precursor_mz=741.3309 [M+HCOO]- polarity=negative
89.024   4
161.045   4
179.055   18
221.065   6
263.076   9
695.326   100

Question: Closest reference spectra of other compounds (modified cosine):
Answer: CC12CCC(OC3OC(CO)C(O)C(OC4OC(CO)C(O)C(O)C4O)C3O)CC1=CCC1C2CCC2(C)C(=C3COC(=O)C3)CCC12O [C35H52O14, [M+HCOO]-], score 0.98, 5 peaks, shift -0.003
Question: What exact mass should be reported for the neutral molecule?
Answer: 696.3357
Question: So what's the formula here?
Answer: C35H52O14
Question: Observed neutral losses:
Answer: CH2O2 (formic acid from the adduct) to 695.326
Question: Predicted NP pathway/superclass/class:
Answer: Terpenoids > Steroids
Question: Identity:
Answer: Xysmalorin
Question: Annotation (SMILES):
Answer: CC12CCC(OC3OC(CO)C(O)C(O)C3OC3OC(CO)C(O)C(O)C3O)CC1=CCC1C2CCC2(C)C(C3=CC(=O)OC3)CCC12O
Question: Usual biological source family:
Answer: Apocynaceae
Question: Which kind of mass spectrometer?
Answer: Orbitrap ID-X
Question: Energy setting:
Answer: NCE 15%
